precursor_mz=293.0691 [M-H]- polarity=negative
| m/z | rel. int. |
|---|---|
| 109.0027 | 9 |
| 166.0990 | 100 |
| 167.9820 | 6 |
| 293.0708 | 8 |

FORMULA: C10H13F3N4OS
NAME: 6-methyl-1-[5-(trifluoromethyl)-1,3,4-thiadiazol-2-yl]piperidine-3-carboxamide
SMILES: CC1CCC(C(N)=O)CN1c1nnc(C(F)(F)F)s1
INSTRUMENT: Bruker timsTOF Pro 2
COLLISION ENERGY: 40 eV
CCS: 159.6
